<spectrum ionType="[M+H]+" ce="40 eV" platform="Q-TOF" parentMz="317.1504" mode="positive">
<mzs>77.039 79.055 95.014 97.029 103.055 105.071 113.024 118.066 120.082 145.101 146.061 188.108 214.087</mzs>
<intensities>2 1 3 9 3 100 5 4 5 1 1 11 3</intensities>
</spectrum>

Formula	C17H20N2O4
Name	1-[({2-[(2-oxopyrrolidin-1-yl)methyl]phenyl}methyl)carbamoyl]cyclopropane-1-carboxylic acid
Smiles	O=C1CCCN1Cc1ccccc1CNC(=O)C1(C(=O)O)CC1
